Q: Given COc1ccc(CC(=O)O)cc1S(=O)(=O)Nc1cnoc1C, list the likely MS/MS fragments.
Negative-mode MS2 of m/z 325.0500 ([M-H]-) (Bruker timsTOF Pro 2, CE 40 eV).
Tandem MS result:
# strong (30-100%)
170.0037
# medium (5-30%)
154.0096 185.0283 119.0489 105.0337 148.9946 91.0561 168.9967 249.0320
# weak (0-5%)
160.0400 219.0749 121.0676 121.0642 121.0315 135.0438 148.9880
Ion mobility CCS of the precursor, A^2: 181.4
